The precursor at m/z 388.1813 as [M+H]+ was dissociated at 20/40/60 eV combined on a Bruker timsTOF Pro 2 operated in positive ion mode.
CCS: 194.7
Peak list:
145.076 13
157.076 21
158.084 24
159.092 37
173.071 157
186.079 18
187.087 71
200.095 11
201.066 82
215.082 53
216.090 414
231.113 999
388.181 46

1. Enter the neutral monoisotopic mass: 387.1729
2. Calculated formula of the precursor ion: C19H26N5O2S+
3. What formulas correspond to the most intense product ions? 231.113 C13H15N2O2+; 215.082 C12H11N2O2+; 187.087 C11H11N2O+
4. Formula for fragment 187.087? C11H11N2O+
5. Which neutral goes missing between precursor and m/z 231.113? C6H11N3S
6. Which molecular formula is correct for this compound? C19H25N5O2S
7. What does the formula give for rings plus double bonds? 10
8. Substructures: methoxy, aniline nitrogen, benzene ring, imidazole
9. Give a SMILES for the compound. COc1cc(OC)cc(C(Nc2nc(CC(C)C)ns2)c2nccn2C)c1
